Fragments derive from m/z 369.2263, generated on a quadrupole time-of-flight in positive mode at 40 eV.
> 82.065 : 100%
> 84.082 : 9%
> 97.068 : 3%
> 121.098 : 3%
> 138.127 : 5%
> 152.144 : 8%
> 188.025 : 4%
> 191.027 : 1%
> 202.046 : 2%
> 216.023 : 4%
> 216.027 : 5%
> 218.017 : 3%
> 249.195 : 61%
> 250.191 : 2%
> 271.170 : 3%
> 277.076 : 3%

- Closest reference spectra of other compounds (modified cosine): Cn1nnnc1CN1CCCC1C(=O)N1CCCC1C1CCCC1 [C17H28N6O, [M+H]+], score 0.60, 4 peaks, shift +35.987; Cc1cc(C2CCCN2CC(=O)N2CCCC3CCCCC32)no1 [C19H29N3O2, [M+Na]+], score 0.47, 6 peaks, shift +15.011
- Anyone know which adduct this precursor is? [M+Na]+
- Candidate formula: C19H30N4O2
- In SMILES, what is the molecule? CCc1nc(C2CCCN2CC(=O)N2CCCC3CCCCC32)no1
